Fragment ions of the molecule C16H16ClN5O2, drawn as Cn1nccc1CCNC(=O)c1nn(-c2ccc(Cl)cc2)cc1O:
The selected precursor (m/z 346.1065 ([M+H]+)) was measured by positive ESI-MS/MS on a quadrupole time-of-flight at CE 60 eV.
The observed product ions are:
109.076 100 C6H9N2+
111.000 95 C6H4Cl+
138.011 83
221.011 42 C10H6ClN2O2+
97.076 16 C5H9N2+
139.010 14
82.066 11
166.006 8
83.061 6 C4H7N2+
